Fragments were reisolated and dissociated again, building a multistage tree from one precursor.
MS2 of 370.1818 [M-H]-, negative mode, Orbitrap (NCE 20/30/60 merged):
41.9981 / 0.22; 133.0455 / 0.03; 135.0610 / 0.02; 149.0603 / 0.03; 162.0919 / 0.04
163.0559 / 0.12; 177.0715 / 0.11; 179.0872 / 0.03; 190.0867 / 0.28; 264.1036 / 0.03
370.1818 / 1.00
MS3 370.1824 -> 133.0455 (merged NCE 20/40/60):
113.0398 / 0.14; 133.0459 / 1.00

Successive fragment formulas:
C22H25FNO3- -(C13H19NO3)-> C9H6F-
1. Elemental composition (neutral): C22H26FNO3
2. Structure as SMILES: Cc1cc(C)cc(C(O)CNC(=O)C2(c3ccc(F)cc3)CCOCC2)c1
